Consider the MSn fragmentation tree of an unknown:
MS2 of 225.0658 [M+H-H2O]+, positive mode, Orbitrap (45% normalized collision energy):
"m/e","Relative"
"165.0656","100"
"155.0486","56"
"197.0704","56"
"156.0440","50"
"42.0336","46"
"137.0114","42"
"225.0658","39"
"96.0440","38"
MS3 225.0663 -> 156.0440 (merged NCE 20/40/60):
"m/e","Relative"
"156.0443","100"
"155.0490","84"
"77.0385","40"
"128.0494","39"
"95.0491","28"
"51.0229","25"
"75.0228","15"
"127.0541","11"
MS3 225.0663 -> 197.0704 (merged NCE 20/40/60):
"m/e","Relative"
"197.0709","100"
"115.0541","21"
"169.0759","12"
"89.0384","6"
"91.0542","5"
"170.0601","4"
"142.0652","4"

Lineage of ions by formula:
C13H9N2O2+ -(CO)-> C12H9N2O+
1. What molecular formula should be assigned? C13H10N2O3
2. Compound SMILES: c1cccc2c(-c3nn(C)cc3C(=O)O)coc12
